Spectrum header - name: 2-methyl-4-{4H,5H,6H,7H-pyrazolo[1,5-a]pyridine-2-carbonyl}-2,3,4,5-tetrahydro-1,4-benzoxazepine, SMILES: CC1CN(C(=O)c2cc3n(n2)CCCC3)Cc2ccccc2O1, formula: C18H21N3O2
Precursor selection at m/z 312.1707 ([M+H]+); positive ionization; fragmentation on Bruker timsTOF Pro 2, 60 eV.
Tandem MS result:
>30%:
149.0716
5-30%:
77.0386, 79.0178, 91.0543
<5%:
148.0874
